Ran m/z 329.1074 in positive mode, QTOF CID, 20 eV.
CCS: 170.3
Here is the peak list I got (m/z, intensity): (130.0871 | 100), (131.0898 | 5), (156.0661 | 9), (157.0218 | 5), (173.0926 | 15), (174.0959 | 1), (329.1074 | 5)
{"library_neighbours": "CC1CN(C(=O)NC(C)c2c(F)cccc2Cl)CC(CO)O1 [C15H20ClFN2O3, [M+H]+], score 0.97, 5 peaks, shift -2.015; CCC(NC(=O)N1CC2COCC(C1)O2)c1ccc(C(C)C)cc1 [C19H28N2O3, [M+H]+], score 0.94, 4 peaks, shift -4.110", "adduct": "[M+H]+", "candidate_formulas": "C14H21N2O3PS (-2.8 ppm), C15H18ClFN2O3 (+3.4 ppm), C15H18ClF5 (-4.9 ppm), C10H21ClN4O4S (+8.9 ppm), C12H20Cl2F2N4 (-9.7 ppm); 73 CHNOPSFCl formulas within 10 ppm", "formula": "C15H18ClFN2O3", "precursor_ion": "C15H19ClFN2O3+", "smiles": "CC(NC(=O)N1CC2COCC(C1)O2)c1ccc(F)cc1Cl"}
